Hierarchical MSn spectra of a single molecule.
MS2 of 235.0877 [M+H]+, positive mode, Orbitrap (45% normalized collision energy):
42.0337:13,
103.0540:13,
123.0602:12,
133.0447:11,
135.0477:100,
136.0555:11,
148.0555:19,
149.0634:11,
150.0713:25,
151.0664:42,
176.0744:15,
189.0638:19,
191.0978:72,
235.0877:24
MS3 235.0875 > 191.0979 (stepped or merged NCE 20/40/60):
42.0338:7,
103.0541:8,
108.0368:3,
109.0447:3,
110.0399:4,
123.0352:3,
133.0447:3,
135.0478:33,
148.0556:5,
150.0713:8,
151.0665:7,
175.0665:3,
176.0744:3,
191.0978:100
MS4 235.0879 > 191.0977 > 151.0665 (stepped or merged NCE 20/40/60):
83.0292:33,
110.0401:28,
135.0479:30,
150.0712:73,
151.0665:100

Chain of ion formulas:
C12H12FN2O2+ -(CO2)-> C11H12FN2+ -(C3H4)-> C8H8FN2+
Question: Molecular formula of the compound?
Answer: C12H11FN2O2
Question: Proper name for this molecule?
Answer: 1-(4-fluorophenyl)-3,5-dimethyl-1H-pyrazole-4-carboxylic acid
Question: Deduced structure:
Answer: C(=O)(O)c1c(C)nn(-c2ccc(F)cc2)c1C
